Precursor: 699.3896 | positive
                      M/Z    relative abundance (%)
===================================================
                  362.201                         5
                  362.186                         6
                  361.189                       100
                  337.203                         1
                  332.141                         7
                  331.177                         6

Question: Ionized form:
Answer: [2M+Na]+
Question: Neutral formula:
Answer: C21H26N2O2
Question: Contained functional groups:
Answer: amide; tertiary amine; benzene ring
Question: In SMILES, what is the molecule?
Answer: CN(C)CCN(Cc1ccccc1)C(=O)C1OCCc2ccccc21
Question: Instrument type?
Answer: Bruker timsTOF Pro 2
Question: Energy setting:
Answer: 60 eV
Question: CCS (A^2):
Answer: 266.1
